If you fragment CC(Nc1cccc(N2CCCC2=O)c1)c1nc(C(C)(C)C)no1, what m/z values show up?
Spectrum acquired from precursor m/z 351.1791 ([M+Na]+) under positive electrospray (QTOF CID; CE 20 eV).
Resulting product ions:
+++ [> 30 %]: 351.1806 [C18H24N4NaO2+], 295.1164 [C14H16N4NaO2+], 225.1016 [C14H13N2O+]. + [≤ 5 %]: 112.0524 [C4H6N3O+], 175.0347, 249.0857.
Ion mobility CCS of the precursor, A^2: 264.0
